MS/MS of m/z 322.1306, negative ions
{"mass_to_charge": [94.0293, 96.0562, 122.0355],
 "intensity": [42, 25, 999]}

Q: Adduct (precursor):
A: [M-H]-
Q: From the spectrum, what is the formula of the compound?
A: C17H17N5O2
Q: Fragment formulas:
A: 122.0355 C5H4N3O-, 94.0293 C5H4NO-
Q: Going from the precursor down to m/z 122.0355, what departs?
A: C12H12N2O
Q: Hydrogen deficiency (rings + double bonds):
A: 12
Q: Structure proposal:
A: Cc1cn[nH]c1NC(=O)Nc1ccc(Cn2ccccc2=O)cc1
Q: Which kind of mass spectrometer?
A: Orbitrap ID-X
Q: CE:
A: 20% (normalized)
